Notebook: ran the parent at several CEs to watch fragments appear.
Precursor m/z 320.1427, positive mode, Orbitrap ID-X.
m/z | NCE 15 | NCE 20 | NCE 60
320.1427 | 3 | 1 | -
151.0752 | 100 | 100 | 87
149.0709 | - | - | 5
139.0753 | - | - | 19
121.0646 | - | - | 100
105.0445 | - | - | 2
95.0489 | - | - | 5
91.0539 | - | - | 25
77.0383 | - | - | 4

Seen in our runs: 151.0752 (C9H11O2+) tops the low-energy scan, 121.0646 (C8H9O+) tops the high-energy scan.
{"adduct": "[M+H]+", "fragments": "151.0752 C9H11O2+, 139.0753 C8H11O2+, 121.0646 C8H9O+, 91.0539 C7H7+", "formula": "C16H21N3O2S", "smiles": "COc1ccc(CNCCCSc2ncccn2)c(OC)c1"}
